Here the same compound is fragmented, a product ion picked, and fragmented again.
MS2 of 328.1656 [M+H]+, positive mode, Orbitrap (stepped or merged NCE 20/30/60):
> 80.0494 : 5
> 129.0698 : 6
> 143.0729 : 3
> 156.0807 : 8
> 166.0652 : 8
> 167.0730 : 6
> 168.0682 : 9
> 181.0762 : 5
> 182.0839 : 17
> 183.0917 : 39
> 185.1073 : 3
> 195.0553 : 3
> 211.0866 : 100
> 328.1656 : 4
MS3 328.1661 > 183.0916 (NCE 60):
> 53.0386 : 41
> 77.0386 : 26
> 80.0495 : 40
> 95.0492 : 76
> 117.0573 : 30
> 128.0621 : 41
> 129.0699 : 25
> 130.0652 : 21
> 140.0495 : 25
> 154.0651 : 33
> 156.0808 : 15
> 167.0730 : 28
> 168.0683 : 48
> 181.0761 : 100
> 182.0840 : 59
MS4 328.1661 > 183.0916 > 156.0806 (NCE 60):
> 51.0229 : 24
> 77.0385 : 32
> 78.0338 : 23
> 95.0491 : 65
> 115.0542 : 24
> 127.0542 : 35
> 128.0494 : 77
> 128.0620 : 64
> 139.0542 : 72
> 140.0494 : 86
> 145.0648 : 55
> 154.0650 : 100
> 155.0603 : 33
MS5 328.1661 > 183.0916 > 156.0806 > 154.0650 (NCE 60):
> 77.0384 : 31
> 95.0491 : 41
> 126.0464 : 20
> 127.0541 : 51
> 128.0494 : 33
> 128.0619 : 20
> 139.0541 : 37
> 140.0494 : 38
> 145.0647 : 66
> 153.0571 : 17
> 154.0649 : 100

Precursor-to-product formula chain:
C18H22N3O3+ -(C6H11NO3)-> C12H11N2+ -(CHN)-> C11H10N+ -(H2)-> C11H8N+
Elemental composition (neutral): C18H21N3O3
Can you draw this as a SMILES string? O=C(NCC1COCCO1)c1cnn(-c2ccccc2)c1C1CC1
